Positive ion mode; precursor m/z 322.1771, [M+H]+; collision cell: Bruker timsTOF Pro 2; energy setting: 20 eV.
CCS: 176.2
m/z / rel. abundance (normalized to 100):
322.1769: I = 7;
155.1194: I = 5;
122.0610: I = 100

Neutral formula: C16H23N3O4
Resolved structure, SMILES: Cc1ccc(C(=O)N2CCN(C3(C(=O)O)CCOC3)CC2)n1C
